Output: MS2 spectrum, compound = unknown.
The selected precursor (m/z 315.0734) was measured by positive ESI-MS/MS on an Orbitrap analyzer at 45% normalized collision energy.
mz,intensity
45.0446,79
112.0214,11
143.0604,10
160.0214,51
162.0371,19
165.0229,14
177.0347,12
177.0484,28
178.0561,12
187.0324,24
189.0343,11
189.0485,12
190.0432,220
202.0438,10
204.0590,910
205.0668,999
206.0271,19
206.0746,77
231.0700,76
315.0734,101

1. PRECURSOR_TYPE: [M+H]+
2. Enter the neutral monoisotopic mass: 314.0660
3. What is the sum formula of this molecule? C15H14N4S2
4. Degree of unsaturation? 11
5. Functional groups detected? aniline nitrogen, thiophene, pyrimidine
6. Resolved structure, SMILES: C(=NNc1ncnc2sc3c(c12)CCCC3)c1cccs1
7. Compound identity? 2-thiophenecarbaldehyde 5,6,7,8-tetrahydro[1]benzothieno[2,3-d]pyrimidin-4-ylhydrazone
